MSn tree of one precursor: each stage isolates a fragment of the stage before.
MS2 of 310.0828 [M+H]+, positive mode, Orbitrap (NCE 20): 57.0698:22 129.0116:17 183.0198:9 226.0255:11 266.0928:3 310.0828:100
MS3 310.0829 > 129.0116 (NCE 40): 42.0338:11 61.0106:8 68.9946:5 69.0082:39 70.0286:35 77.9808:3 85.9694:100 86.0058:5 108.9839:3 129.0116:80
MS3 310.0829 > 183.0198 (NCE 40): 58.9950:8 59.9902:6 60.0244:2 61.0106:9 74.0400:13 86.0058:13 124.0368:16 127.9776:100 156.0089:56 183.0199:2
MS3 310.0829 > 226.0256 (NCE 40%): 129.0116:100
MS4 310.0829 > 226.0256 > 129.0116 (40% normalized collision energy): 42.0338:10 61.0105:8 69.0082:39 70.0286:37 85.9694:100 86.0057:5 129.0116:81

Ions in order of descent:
C11H15F3N3O2S+ -(C7H10F3NO)-> C4H5N2OS+
C11H15F3N3O2S+ -(C6H9NO2)-> C5H6F3N2S+
C11H15F3N3O2S+ -(C5H8O)-> C6H7F3N3OS+ -(C2H2F3N)-> C4H5N2OS+
Deduce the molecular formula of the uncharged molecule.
C11H14F3N3O2S
Connectivity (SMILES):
CC(C)(C)C(=O)NC1(C(F)(F)F)N=C2SCCN2C1=O
